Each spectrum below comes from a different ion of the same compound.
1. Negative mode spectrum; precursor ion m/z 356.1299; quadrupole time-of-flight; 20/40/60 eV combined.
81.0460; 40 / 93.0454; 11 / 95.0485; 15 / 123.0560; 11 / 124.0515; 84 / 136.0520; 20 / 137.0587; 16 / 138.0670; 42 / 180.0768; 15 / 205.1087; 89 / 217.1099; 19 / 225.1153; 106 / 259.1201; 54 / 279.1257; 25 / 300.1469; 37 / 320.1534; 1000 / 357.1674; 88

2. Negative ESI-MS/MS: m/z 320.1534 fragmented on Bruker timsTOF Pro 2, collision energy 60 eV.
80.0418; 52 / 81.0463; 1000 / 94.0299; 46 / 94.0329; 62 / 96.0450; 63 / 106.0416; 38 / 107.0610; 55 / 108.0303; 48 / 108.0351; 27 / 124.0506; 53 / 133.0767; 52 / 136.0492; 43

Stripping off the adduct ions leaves 321.1605 from 356.1299 as [M+Cl]-, 321.1607 from 320.1534 as [M-H]-.
- Which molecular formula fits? C15H20FN5O2
- Can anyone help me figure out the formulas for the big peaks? from the [M-H]- precursor, 133.0767 C8H9N2-, 124.0506 C5H6N3O-, 107.0610 C6H7N2-, 96.0450 C5H6NO-, 81.0463 C4H5N2-
- What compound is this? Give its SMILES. Cc1cc(CN2CC(F)CC2CNC(=O)c2c[nH]c(C)n2)on1
